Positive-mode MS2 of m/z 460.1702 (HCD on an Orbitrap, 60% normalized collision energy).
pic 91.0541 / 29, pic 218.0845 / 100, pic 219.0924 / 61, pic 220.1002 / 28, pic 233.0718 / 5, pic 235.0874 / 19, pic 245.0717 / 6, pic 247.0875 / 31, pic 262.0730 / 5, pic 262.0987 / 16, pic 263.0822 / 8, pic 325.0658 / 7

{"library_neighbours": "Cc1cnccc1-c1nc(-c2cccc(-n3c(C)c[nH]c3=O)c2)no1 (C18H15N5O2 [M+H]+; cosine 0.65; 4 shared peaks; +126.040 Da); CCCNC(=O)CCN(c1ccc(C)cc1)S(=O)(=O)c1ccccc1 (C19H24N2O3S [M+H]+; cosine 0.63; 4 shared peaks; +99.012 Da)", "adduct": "[M+H]+", "formula": "C26H25N3O3S", "precursor_ion": "C26H26N3O3S+", "fragments": "262.0987 C16H12N3O+, 247.0875 C16H11N2O+, 245.0717 C16H9N2O+, 219.0924 C15H11N2+, 91.0541 C7H7+", "smiles": "CCC(NC(=O)c1c(NS(C)(=O)=O)c(-c2ccccc2)nc2ccccc12)c1ccccc1", "name": "Pavinetant"}
